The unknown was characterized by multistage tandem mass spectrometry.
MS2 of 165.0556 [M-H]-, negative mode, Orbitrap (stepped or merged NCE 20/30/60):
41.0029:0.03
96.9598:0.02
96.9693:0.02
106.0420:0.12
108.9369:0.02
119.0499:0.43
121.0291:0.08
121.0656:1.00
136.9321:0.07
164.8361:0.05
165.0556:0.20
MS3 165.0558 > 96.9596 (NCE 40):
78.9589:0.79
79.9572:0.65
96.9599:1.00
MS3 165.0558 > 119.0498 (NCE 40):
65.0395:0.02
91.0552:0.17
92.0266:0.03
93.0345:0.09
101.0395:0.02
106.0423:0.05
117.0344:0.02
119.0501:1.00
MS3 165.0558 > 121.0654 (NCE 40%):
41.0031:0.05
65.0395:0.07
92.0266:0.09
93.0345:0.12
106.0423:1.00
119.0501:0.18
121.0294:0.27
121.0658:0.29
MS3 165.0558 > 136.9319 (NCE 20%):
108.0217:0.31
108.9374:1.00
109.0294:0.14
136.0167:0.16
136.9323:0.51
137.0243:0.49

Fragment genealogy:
C9H9O3- -(CH2O2)-> C8H7O-
C9H9O3- -(CO2)-> C8H9O-
- Formula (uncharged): C9H10O3
- Tentative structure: O=C(O)CCc1cccc(O)c1
